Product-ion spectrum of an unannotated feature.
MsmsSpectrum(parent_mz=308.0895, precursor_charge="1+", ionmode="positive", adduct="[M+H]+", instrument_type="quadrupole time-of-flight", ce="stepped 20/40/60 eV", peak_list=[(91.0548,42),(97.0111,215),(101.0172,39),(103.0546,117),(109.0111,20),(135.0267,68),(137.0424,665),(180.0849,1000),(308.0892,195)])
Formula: C14H17N3OS2
Smiles: CC(C(=O)Nc1nccs1)N1CCCC1c1ccsc1
